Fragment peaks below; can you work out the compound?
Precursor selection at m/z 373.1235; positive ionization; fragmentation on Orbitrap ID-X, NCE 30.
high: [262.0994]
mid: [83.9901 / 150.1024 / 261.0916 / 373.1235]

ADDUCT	[M+H]+
NEUTRAL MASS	372.1169
PRECURSOR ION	C17H18FN6OS+
FRAGMENTS	261.0916 C11H13N6S+
FORMULA	C17H17FN6OS
RDBE	12
GROUPS	benzene ring; pyrazole; aryl fluoride
SMILES	CC(C)Cc1cc(-c2nn3c(COc4ccc(F)cc4)nnc3s2)n[nH]1
